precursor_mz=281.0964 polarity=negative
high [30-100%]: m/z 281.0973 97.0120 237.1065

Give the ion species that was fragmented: [M-H]-. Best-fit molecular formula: C13H18N2O3S. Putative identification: 2-[4-(4-methylthiophene-3-carbonyl)-1,4-diazepan-1-yl]acetic acid. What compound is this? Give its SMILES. Cc1cscc1C(=O)N1CCCN(CC(=O)O)CC1. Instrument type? Bruker timsTOF Pro 2. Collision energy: 20/40/60 eV combined. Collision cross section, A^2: 168.8.
